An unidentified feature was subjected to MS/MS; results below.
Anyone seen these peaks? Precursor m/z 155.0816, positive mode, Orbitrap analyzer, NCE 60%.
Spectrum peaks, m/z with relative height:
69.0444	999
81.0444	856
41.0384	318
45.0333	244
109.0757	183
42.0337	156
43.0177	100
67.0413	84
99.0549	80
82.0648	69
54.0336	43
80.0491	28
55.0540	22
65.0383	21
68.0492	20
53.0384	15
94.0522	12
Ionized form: [M+H]+. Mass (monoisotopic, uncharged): 154.0742. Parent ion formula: C7H11N2O2+. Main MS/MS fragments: 109.0757 C6H9N2+, 81.0444 C4H5N2+, 69.0444 C3H5N2+, 45.0333 C2H5O+, 41.0384 C3H5+. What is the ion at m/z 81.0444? C4H5N2+. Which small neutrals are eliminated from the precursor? CH2O2 (formic acid (or H2O + CO)) to 109.0757; C3H6O2 (C3H6O2 (methyl acetate or propionic acid)) to 81.0444. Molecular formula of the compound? C7H10N2O2. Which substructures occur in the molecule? carboxylic acid; pyrazole. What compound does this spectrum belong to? 2-(1H-pyrazol-1-yl)butanoic acid. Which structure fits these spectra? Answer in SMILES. CCC(C(=O)O)n1cccn1.
